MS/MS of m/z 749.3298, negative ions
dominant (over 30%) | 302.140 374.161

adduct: [2M-H]-
formula: C20H25NO6
fragments: 374.161 C20H24NO6-, 302.140 C17H20NO4-
smiles: OC(=O)CCN(C(=O)C1CC1c1ccc2c(c1)OCCO2)C1CCOCC1
instrument: Bruker timsTOF Pro 2
collision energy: 40 eV
ccs: 269.2
